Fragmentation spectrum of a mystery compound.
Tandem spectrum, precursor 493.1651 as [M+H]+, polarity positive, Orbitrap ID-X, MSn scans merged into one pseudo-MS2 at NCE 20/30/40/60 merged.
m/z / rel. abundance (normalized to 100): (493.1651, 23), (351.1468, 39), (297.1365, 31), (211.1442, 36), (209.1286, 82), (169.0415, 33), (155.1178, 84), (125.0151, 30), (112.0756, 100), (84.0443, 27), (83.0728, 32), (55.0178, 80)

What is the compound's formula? C25H30Cl2N2O4
Structure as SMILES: Cc1cc(Cl)ccc1OC(C)C(=O)N1CCCN(C(=O)C(C)Oc2ccc(Cl)cc2C)CC1
